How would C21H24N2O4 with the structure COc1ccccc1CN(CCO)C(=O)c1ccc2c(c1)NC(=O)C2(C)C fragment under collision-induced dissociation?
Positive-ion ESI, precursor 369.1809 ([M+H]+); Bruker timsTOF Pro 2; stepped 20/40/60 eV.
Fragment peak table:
369.1813 (39, C21H25N2O4+), 308.1284 (22, C19H18NO3+), 188.0711 (88, C11H10NO2+), 160.0757 (29, C10H10NO+), 121.0653 (999, C8H9O+), 93.0703 (73, C7H9+), 91.0546 (703, C7H7+)
